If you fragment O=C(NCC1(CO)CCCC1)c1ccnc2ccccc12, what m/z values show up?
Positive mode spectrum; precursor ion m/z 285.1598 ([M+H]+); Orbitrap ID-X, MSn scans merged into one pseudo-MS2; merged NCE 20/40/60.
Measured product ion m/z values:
DOMINANT (> 30 %): 129.057 [C9H7N+]	130.065 [C9H8N+]	145.076 [C9H9N2+]	173.071 [C10H9N2O+]	285.160 [C17H21N2O2+] | INTERMEDIATE (5–30 %): 75.023	91.054 [C7H7+]	95.049 [C6H7O+]	102.046	103.054	128.049 [C9H6N+]	146.060
